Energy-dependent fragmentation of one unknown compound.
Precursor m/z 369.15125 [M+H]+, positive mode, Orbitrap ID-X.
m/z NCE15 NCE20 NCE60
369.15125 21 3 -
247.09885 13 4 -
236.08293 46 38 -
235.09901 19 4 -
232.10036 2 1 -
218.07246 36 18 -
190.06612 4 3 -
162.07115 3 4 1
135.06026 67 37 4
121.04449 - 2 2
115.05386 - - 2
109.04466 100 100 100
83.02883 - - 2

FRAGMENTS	247.09885 C12H12FN4O+; 236.08293 C14H10N3O+; 235.09901 C11H12FN4O+; 218.07246 C11H9FN3O+; 135.06026 C9H8F+; 109.04466 C7H6F+
FORMULA	C20H18F2N4O
SMILES	c1(C)c(C(=O)NC2CC2c2cccc(F)c2)nnn1Cc1ccc(F)cc1
